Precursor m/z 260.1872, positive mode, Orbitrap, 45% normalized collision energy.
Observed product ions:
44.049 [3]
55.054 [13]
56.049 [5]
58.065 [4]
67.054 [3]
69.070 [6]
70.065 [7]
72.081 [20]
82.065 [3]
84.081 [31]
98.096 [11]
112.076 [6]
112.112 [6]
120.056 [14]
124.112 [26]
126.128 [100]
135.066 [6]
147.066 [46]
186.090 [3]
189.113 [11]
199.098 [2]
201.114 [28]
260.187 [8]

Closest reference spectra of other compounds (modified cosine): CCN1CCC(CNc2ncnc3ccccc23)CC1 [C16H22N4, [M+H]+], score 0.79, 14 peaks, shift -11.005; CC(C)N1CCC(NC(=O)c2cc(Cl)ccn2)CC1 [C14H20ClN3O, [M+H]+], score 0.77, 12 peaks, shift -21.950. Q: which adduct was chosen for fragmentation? [M+H]+. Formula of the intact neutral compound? C14H21N5. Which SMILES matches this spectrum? CCCN1CCC(CNc2nccc3[nH]cnc23)C1. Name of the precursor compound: N-[(1-propylpyrrolidin-3-yl)methyl]-3H-imidazo[4,5-c]pyridin-4-amine.
